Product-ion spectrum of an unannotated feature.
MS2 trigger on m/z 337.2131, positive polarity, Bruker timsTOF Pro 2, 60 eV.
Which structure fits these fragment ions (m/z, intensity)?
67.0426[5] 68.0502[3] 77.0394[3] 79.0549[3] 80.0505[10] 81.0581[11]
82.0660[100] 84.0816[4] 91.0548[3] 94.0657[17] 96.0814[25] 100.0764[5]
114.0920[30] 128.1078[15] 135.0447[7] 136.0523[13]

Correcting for [M+H]+, the parent compound comes out at 337.2131 - 1.0073 = 336.2058 Da.
10 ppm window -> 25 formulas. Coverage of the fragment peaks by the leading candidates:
C18H28N2O4 +2.7 ppm, 100%
C12H29N6O3P +5.8 ppm, 95%
C11H25FN8O3 +7.3 ppm, 95%
C13H26F2N6O2 -8.1 ppm, 95%
C14H30FN4O2P -9.6 ppm, 95%
Scoring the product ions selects C18H28N2O4 (mass error +2.7 ppm, RDBE 6).
Given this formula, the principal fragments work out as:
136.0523 C8H8O2+, loss of C10H21N2O2
135.0447 C8H7O2+, loss of C10H22N2O2
128.1078 C7H14NO+, loss of C11H15NO3
114.0920 C6H12NO+, loss of C12H17NO3
96.0814 C6H10N+, loss of C12H19NO4
94.0657 C6H8N+, loss of C12H21NO4
82.0660 C5H8N+, loss of C13H21NO4
81.0581 C5H7N+, loss of C13H22NO4
80.0505 C5H6N+, loss of C13H23NO4
It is N-{[(2S,4S)-4-methoxy-1-methylpyrrolidin-2-yl]methyl}-2-(2-methoxy-4-methylphenoxy)-N-methylacetamide, C18H28N2O4; SMILES string COc1cc(C)ccc1OCC(=O)N(C)CC1CC(OC)CN1C.
Isomers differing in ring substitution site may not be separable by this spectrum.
